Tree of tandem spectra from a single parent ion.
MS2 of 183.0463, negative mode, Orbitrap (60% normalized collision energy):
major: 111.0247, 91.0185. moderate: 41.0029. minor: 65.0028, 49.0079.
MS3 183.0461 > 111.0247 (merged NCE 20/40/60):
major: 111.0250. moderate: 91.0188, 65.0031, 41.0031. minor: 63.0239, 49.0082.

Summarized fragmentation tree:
C9H8FO3- -(C3H4O2)-> C6H4FO-
{"adduct": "[M-H]-", "formula": "C9H9FO3", "smiles": "CC(Oc1cccc(F)c1)C(=O)O", "name": "2-(3-fluorophenoxy)propanoic acid"}
